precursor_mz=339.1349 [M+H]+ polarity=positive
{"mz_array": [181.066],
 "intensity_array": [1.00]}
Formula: C19H18N2O4. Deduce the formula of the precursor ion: C19H19N2O4+. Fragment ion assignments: 181.066 C13H9O+. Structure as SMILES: O1c2ccccc2C(C(=O)N2CCOC(C(N)=O)C2)c2ccccc21. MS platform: Bruker timsTOF Pro 2. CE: 40 eV. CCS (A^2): 169.7.
